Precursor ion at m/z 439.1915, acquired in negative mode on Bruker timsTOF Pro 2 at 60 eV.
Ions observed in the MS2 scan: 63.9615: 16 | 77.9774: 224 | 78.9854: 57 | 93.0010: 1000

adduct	[M+HCOO]-
neutral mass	394.1926
precursor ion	C21H31N2O6S-
fragments	93.0010 C2H5O2S-, 78.9854 CH3O2S-, 77.9774 CH2O2S-
formula	C20H30N2O4S
rdbe	7
groups	urea; benzene ring; morpholine
name	N-(2-methanesulfonyl-1-phenylethyl)-7,7-dimethyl-6-oxa-9-azaspiro[4.5]decane-9-carboxamide
smiles	CC1(C)CN(C(=O)NC(CS(C)(=O)=O)c2ccccc2)CC2(CCCC2)O1
